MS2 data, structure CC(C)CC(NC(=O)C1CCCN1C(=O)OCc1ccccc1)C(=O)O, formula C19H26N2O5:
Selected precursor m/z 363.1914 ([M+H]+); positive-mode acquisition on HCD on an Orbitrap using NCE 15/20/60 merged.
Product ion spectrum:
70.0651(13) = C4H8N+,91.0541(100) = C7H7+,160.1122(30) = C11H14N+,
222.1492(4),319.2020(21) = C18H27N2O3+
